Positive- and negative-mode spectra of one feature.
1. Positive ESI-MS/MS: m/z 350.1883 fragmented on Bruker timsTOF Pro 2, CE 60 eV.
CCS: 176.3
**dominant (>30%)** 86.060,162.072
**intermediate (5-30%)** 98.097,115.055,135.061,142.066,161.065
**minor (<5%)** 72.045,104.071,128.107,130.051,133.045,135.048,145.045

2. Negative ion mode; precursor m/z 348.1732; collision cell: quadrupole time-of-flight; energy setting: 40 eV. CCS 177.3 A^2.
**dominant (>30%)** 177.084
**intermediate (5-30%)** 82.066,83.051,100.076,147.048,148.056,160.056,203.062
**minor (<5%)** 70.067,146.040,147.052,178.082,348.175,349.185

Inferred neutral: 349.1810 from 350.1883 as [M+H]+; 349.1805 from 348.1732 as [M-H]-
Neutral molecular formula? C18H24FN3O3
Major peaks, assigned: from the [M+H]+ precursor, 162.072 C10H9FN+, 161.065 C10H8FN+, 142.066 C10H8N+, 98.097 C6H12N+, 86.060 C4H8NO+
Any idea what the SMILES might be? CC(O)CC1COCCN1C(=O)NCCc1c[nH]c2cc(F)ccc12
